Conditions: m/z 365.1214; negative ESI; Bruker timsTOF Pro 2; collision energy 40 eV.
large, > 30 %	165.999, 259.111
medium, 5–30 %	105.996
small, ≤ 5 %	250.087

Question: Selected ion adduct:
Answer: [M+HCOO]-
Question: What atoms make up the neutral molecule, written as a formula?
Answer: C13H24N2O3S2
Question: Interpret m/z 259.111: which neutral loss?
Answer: C3H6O2S
Question: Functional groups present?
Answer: amide; sulfonamide; thioether
Question: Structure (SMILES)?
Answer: O=C(NCCS(=O)(=O)N1CCSCC1)C1CCCCC1
